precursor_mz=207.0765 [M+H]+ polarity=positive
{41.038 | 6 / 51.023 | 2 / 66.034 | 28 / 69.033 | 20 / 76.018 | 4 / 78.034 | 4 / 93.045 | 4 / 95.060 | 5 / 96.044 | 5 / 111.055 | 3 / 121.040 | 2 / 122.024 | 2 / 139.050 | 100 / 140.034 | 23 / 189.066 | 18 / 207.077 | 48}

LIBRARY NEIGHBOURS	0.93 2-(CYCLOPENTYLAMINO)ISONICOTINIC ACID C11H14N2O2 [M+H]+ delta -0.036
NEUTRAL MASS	206.0691
CANDIDATE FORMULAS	C10H10N2O3 (+0.4 ppm), C8H12F2N2S (+1.4 ppm), C5H11ClN6O (+4.5 ppm)
FORMULA	C10H10N2O3
FRAGMENTS	189.066 C10H9N2O2+, 139.050 C6H7N2O2+, 69.033 C4H5O+, 66.034 C4H4N+, 41.038 C3H5+
RDBE	7
SMILES	O=C(O)c1ccnc(NC(=O)C2CC2)c1
INSTRUMENT	Orbitrap ID-X, MSn scans merged into one pseudo-MS2
COLLISION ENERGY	stepped or merged NCE 20/30/40/60
